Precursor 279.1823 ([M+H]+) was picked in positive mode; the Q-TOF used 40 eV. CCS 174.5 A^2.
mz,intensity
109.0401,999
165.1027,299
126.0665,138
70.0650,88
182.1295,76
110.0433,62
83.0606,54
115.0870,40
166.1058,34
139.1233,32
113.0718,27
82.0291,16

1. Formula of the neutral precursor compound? C14H22N4O2
2. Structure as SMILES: CCCCn1cc(C(=O)NC2CCCNC2=O)c(C)n1
